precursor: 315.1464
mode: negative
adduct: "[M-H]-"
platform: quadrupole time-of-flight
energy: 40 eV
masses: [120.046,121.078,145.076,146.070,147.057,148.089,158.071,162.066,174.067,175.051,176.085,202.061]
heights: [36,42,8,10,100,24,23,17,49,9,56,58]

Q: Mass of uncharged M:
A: 316.1535
Q: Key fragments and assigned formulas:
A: 202.061 C10H8N3O2-, 176.085 C9H10N3O-, 174.067 C9H8N3O-, 162.066 C8H8N3O-, 158.071 C9H8N3-, 148.089 C8H10N3-, 147.057 C8H7N2O-, 120.046 C7H6NO-
Q: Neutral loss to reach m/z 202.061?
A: C6H11NO
Q: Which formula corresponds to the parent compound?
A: C16H20N4O3
Q: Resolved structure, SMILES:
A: Cc1nc2cc(=O)[nH]n2c(C)c1CC(=O)N1CCC2CC2(O)C1
